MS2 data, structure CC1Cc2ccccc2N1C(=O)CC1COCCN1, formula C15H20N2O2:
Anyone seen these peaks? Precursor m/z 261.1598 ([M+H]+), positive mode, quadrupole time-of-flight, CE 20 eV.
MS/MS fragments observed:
176.108 / 100 "C11H14NO+"
261.160 / 44 "C15H21N2O2+"
86.061 / 35 "C4H8NO+"
134.097 / 16 "C9H12N+"
